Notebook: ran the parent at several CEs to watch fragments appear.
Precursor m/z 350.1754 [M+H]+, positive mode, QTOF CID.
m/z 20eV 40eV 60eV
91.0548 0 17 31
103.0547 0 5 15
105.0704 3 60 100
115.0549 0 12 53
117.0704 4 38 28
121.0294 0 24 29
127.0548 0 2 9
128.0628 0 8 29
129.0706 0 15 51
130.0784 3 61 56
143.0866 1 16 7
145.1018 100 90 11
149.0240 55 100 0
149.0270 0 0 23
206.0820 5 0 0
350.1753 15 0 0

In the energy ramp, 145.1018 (C11H13+) starts as the base peak and 105.0704 (C8H9+) ends as it.
{"fragments": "149.0240 C8H5O3+, 145.1018 C11H13+, 143.0866 C11H11+, 130.0784 C10H10+, 129.0706 C10H9+, 128.0628 C10H8+, 121.0294 C7H5O2+, 117.0704 C9H9+", "formula": "C22H23NO3", "smiles": "Cc1ccccc1C1CC(N(C(=O)c2ccc(C(=O)O)cc2)C2CC2)C1", "name": "4-{cyclopropyl[3-(2-methylphenyl)cyclobutyl]carbamoyl}benzoic acid"}
